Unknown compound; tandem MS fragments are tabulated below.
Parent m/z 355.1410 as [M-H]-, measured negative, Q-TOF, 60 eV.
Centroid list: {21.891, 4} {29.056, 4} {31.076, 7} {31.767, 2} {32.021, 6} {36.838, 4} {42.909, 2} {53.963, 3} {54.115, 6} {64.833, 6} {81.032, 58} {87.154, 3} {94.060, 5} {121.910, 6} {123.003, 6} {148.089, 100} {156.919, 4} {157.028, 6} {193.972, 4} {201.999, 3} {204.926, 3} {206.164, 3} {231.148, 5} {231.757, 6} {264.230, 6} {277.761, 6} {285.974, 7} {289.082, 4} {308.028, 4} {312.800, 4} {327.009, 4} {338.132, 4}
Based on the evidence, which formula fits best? C18H20N4O4. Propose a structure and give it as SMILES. COc1c(C(=O)N(C)CC2OCCC2c2ncn[nH]2)oc2ccccc12.
